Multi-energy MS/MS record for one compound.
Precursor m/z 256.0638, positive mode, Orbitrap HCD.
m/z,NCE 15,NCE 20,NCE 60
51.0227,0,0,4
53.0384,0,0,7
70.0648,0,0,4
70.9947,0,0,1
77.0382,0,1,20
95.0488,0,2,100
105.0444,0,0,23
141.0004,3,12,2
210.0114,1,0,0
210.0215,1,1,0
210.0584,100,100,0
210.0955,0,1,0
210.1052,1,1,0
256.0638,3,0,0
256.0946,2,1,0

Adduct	[M+H]+
Fragments	210.0584 C10H12NO2S+; 141.0004 C6H5O2S+; 77.0382 C6H5+
Formula	C11H13NO4S
Class	Organic acids and derivatives / Carboxylic acids and derivatives
Smiles	O=C(O)C1CCCN1S(=O)(=O)c1ccccc1
